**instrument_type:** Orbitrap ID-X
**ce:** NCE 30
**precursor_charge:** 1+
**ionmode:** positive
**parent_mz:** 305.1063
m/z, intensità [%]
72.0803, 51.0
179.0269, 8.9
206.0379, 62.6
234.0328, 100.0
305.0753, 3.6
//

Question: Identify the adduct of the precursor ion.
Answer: [M+H]+
Question: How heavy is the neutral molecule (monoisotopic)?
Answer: 304.0994
Question: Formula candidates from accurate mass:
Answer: C10H21FO7S (-0.6 ppm), C14H16N4O2S (-1.2 ppm), C9H19F2N2O5P (-3.1 ppm), C16H17ClN2O2 (+3.8 ppm), C8H22Cl2N6S (-4.4 ppm); 25 CHNOPSFCl formulas within 5 ppm
Question: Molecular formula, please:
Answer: C14H16N4O2S
Question: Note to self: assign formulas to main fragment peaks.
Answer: 234.0328 C10H8N3O2S+; 206.0379 C9H8N3OS+; 72.0803 C4H10N+
Question: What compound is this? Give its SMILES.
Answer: Cc1ccc(C(c2sc3ncnn3c2O)N2CCCC2)o1
